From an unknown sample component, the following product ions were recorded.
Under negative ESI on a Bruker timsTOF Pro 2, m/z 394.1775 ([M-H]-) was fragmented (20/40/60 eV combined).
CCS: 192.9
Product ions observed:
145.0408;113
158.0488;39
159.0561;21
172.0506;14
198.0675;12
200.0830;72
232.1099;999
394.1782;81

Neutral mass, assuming [M-H]-: 394.1775 + 1.0073 = 395.1848 Da.
Only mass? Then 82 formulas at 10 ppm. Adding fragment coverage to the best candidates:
C22H25N3O4 +0.7 ppm, 100%
C15H25N9O2S -1.1 ppm, 100%
C19H26FN3O5 -2.2 ppm, 100%
C17H26ClN7O2 +2.8 ppm, 100%
C16H26N7O3P +3.3 ppm, 100%
Tied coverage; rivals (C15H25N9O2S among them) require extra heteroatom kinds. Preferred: C22H25N3O4, +0.7 ppm, RDBE 12.
Working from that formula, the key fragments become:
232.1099 C12H14N3O2-, loss of C10H10O2
200.0830 C11H10N3O-, loss of C11H14O3
158.0488 C9H6N2O-, loss of C13H18NO3
145.0408 C8H5N2O-, loss of C14H19NO3
Here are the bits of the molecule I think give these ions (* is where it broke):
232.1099 *N(CCOC)Cc1nc2ccccc2c(=O)[nH]1
200.0830 *CCN(*)Cc1nc2ccccc2c(=O)[nH]1
158.0488 *Cc1nc2ccccc2c(=O)[nH]1
145.0408 *c1nc2ccccc2c(=O)[nH]1
Final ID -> COCCN(Cc1nc2ccccc2c(=O)[nH]1)C(=O)Cc1cc(C)ccc1OC | C22H25N3O4
